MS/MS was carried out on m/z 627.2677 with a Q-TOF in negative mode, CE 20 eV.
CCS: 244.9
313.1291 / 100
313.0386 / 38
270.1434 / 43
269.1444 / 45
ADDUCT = [2M-H]-
NEUTRAL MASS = 314.1379
FORMULA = C16H18N4O3
FRAGMENTS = 313.1291 C16H17N4O3-
